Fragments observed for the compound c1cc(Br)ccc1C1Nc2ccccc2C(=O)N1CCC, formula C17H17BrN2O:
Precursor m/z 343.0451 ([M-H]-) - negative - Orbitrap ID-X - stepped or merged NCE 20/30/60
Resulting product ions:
(78.9183,0.56) (Br-); (145.0403,1.00) (C8H5N2O-); (187.0877,0.16) (C11H11N2O-)
